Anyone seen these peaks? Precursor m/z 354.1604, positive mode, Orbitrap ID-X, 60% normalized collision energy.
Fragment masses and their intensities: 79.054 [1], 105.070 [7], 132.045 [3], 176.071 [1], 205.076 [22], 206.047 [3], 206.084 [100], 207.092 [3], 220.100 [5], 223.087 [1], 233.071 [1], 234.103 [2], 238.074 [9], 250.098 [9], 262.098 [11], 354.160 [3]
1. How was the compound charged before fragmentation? [M+H]+
2. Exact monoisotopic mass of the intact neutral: 353.1528
3. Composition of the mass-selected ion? C23H20N3O+
4. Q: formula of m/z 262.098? C16H12N3O+
5. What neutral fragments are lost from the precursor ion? C7H8 (toluene) to 262.098
6. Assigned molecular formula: C23H19N3O
7. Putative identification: N-(2-phenylethyl)-2-(pyridin-3-yl)quinoline-4-carboxamide
8. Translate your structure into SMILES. O=C(NCCc1ccccc1)c1cc(-c2cccnc2)nc2ccccc12
